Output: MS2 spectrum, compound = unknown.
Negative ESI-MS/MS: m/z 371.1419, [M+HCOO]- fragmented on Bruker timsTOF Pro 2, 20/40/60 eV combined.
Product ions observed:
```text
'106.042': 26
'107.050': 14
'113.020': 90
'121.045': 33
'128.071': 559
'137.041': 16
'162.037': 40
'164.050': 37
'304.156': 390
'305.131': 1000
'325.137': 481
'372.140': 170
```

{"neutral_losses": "CH2O2 (formic acid from the adduct) to 325.137", "formula": "C16H20F2N2O3", "smiles": "N1(C(=O)OC)CCC(NC(=O)CCc2cccc(F)c2F)CC1"}
